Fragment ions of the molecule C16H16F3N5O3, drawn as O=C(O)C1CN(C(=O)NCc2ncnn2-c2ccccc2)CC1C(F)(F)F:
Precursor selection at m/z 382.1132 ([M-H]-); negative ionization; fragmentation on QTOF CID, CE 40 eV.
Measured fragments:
abundant (> 30 %): 142.0313 [C6H5FNO2-], 162.0376 [C6H6F2NO2-], 182.0440 [C6H7F3NO2-]
less abundant (5–30 %): 114.0362, 118.0472 [C5H6F2N-]
low abundance (≤ 5 %): 94.0297 [C5H4NO-], 109.0270 [C4H4F3-]
Ion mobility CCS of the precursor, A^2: 176.5
